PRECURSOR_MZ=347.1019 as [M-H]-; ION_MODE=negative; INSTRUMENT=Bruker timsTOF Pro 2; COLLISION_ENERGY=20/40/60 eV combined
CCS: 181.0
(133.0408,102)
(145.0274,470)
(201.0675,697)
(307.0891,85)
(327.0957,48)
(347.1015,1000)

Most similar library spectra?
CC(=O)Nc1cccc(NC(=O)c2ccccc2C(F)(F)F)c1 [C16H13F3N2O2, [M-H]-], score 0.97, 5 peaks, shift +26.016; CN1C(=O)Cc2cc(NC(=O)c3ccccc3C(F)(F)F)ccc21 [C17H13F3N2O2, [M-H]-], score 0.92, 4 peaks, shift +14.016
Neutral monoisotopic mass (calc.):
348.1086
Proposed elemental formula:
C18H15F3N2O2
MS2 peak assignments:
327.0957 C18H13F2N2O2-, 307.0891 C18H12FN2O2-, 201.0675 C11H9N2O2-, 145.0274 C7H4F3-, 133.0408 C7H5N2O-
How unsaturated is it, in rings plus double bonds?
11
Translate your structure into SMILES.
O=C(Nc1cccc(NC(=O)C2CC2)c1)c1ccccc1C(F)(F)F
What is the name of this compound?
N-(3-cyclopropaneamidophenyl)-2-(trifluoromethyl)benzamide
